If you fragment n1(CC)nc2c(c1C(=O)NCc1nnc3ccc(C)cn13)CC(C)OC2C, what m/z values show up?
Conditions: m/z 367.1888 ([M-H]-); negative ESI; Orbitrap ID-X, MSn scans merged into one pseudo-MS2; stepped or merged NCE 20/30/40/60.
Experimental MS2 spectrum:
367.188;999 = C19H23N6O2-
339.157;36 = C17H19N6O2-
321.146;79 = C17H17N6O-
187.062;959 = C9H7N4O-
179.118;35 = C10H15N2O-
159.067;24 = C8H7N4-
151.087;244 = C8H11N2O-
144.057;39 = C8H6N3-
135.092;92 = C8H11N2-
132.057;649 = C7H6N3-
107.061;635 = C6H7N2-
80.050;62
54.035;41
52.019;39
41.998;242 = CNO-
